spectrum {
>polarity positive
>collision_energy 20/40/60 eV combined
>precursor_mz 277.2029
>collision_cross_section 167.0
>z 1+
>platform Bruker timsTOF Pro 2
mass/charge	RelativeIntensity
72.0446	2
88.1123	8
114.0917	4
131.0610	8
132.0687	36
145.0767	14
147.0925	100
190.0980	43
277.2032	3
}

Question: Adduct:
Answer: [M+H]+
Question: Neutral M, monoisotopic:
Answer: 276.1950
Question: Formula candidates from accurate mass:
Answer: C15H24N4O (+2.2 ppm), C13H29N2O2P (-3.8 ppm), C14H29ClN2O (-4.4 ppm); 8 CHNOPSFCl formulas within 10 ppm
Question: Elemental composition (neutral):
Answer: C15H24N4O
Question: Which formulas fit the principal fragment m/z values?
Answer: 190.0980 C10H12N3O+, 147.0925 C9H11N2+, 132.0687 C8H8N2+
Question: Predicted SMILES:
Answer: N(C(=O)N(CC)C(C)C)C(c1nccc(C)n1)C1CC1
